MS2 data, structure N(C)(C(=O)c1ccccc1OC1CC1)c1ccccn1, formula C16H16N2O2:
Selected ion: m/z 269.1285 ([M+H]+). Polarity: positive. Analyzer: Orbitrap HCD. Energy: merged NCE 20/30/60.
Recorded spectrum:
105.0334;17 C7H5O+,105.0697;30 C8H9+,115.0541;32 C9H7+,133.0283;17 C8H5O2+,133.0647;46 C9H9O+,149.1072;100,161.0597;54 C10H9O2+
